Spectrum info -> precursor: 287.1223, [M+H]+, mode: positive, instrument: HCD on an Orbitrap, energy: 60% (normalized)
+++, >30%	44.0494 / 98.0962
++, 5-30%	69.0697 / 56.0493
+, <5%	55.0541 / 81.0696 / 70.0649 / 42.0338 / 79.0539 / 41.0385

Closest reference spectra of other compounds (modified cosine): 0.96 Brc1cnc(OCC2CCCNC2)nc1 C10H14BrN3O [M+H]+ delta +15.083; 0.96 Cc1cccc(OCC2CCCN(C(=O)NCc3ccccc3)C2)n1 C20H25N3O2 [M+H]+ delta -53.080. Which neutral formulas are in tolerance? C13H19FN2O2S (-0.4 ppm), C12H21ClF2O3 (+1.0 ppm), C13H16F6 (-2.1 ppm), C16H18N2OS (+3.6 ppm); 13 CHNOPSFCl formulas within 5 ppm. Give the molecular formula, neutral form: C13H19FN2O2S. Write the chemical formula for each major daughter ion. 98.0962 C6H12N+, 69.0697 C5H9+, 44.0494 C2H6N+. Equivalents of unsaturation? 5. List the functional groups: secondary amine; sulfonamide; benzene ring; aryl fluoride. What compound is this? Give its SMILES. CN(C1CCCNCC1)S(=O)(=O)c1cccc(F)c1. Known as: N-(azepan-4-yl)-3-fluoro-N-methylbenzene-1-sulfonamide.
